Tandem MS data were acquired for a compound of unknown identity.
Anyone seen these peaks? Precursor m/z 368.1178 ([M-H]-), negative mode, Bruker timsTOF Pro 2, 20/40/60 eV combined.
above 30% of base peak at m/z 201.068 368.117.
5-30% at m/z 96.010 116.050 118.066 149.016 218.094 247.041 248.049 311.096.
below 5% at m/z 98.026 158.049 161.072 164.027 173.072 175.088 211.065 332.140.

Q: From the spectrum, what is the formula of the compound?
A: C20H20ClN3O2
Q: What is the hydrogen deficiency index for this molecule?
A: 12
Q: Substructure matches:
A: amide; lactam; benzene ring; pyridine; aryl chloride
Q: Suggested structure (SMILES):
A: CN1C(=O)CC(C(=O)NC2CC2c2ccccc2Cl)C1c1cccnc1
